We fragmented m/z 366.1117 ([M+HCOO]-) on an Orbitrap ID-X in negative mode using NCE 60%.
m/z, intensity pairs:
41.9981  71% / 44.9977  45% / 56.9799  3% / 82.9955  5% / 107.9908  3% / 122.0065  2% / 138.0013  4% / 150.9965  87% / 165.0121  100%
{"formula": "C15H19N3O3S", "fragments": "165.0121 C7H5N2OS-; 150.9965 C6H3N2OS-; 41.9981 CNO-", "smiles": "O=C(Cn1cnc2sccc2c1=O)NCC1(O)CCCCC1"}
